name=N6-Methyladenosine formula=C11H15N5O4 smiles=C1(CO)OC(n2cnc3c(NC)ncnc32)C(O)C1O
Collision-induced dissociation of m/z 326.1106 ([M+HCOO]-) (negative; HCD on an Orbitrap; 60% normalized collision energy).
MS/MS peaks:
Less abundant (5-30%): 133.039 | Abundant (>30%): 148.062 44.998
